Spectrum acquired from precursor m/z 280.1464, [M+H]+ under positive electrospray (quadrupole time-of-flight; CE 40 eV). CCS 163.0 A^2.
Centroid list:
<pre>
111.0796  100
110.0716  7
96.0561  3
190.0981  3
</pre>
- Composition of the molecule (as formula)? C14H18FN3O2
- Assigned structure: Cc1nnc(COc2ccc(F)cc2OC(C)C)n1C
